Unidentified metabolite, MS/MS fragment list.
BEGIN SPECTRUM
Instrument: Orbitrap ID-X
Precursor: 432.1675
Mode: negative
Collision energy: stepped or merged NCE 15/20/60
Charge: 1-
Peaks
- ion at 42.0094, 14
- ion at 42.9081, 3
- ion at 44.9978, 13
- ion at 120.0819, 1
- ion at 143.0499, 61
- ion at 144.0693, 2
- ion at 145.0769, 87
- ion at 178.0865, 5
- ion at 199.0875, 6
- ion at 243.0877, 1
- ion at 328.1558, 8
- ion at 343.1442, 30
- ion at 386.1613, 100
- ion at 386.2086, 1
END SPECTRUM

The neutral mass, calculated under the [M+HCOO]- assumption, is 432.1675 - 44.9982 = 387.1693 Da.
Taking C22H21N5O2 from the 40 candidates at 5 ppm (-0.6 ppm error, RDBE 15).
Working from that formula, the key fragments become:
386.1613 C22H20N5O2-, loss of formic acid from the adduct (CH2O2)
143.0499 C10H7O-, loss of C13H15N5O3
Likely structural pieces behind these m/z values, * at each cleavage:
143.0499 *Oc1ccc2ccccc2c1
Candidate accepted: c1cc(C)c(C)cc1-n1nnnc1CNC(=O)COc1ccc2ccccc2c1, C22H21N5O2.
